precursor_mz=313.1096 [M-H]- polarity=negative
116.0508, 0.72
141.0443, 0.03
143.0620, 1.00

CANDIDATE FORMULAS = C19H14N4O (+0.4 ppm), C9H20F2N6S2 (+3.1 ppm), C18H19ClN2O (-5.5 ppm); 47 CHNOPSFCl formulas within 10 ppm
FORMULA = C19H14N4O
FRAGMENTS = 143.0620 C9H7N2-
SMILES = O=C(Nc1cnc2ccccc2c1)Nc1cnc2ccccc2c1
NAME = 1,3-bis(quinolin-3-yl)urea
INSTRUMENT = Bruker timsTOF Pro 2
COLLISION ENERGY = 60 eV
CCS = 178.2
